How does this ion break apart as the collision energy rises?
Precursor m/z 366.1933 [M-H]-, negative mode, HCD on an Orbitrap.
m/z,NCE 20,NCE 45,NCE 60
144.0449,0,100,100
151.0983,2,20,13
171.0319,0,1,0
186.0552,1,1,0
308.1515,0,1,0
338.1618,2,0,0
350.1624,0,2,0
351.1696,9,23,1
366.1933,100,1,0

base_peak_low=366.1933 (C20H24N5O2-); base_peak_high=144.0449 (C9H6NO-)
Empirical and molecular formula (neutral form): C20H25N5O2
Can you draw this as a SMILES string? COc1ccc2[nH]cc(CC(=O)N3CCC(c4nncn4CC)CC3)c2c1
